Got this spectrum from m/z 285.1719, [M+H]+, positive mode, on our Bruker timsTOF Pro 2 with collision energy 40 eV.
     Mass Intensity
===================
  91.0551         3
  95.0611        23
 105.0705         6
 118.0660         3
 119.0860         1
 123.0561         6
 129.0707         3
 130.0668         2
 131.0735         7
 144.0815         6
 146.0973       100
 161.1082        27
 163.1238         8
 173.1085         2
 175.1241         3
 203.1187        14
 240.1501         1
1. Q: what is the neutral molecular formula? C16H20N4O
2. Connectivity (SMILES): Cc1cnn(CC(=O)NCc2ccc3c(n2)CCCC3)c1
